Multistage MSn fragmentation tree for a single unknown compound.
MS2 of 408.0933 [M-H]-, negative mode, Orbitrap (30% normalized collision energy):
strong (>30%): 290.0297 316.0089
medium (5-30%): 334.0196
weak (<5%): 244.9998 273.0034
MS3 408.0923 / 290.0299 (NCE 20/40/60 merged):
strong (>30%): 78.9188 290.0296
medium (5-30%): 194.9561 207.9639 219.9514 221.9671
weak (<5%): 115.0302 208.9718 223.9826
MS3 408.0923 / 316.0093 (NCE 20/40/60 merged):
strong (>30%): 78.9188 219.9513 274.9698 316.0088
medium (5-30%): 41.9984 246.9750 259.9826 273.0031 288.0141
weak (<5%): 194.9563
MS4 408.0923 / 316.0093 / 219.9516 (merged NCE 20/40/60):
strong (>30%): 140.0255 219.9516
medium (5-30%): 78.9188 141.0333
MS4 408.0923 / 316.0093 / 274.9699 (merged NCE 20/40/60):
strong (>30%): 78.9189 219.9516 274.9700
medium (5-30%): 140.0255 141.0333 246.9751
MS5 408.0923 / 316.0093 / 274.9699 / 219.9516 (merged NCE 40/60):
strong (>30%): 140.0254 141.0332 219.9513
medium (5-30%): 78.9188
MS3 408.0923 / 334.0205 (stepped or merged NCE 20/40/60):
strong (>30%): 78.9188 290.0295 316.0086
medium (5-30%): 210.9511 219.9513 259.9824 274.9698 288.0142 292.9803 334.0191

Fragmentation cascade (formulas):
C18H23BrN3O3-, minus C5H10O3 gives C13H13BrN3-
C18H23BrN3O3-, minus C4H12O2 gives C14H11BrN3O-, minus C6H8O gives C8H3BrN3-
C18H23BrN3O3-, minus C4H12O2 gives C14H11BrN3O-, minus C3H5 gives C11H6BrN3O-, minus C3H3O gives C8H3BrN3-
C18H23BrN3O3-, minus C4H10O gives C14H13BrN3O2-
Formula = C18H24BrN3O3
Smiles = CC(C)(C)OC(=O)N1C2CCC(C2)C1C(=O)Nc1ccc(Br)cc1N
